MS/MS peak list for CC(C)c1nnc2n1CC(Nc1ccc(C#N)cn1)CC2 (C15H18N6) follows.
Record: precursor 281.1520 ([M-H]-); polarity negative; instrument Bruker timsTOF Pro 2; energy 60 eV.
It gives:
mz,intensity
146.0722,9
124.0869,19
118.0419,91
117.0452,17
116.0262,16
108.0569,100
91.0301,70
89.0137,10
CCS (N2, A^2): 172.7
